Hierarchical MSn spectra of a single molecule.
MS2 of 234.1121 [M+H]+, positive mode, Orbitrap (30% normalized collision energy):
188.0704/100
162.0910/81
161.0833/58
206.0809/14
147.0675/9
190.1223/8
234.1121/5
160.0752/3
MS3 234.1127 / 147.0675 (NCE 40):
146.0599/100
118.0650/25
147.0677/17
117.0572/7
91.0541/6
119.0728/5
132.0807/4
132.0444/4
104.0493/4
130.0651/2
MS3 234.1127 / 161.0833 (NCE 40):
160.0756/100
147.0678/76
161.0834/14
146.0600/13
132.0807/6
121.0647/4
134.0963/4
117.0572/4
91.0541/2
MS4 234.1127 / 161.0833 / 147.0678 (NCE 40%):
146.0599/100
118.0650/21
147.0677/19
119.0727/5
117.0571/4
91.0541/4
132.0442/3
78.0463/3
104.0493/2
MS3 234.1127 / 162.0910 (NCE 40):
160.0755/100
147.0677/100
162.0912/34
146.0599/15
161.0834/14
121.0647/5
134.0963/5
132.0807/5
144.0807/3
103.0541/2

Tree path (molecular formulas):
C13H16NO3+, minus C4H7O2 gives C9H9NO+
C13H16NO3+, minus C3H5O2 gives C10H11NO+, minus CH2 gives C9H9NO+
C13H16NO3+, minus C3H4O2 gives C10H12NO+
- Molecular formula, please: C13H15NO3
- Compound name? Mecarbinate
- Compound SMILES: CCOC(=O)c1c(C)n(C)c2ccc(O)cc12
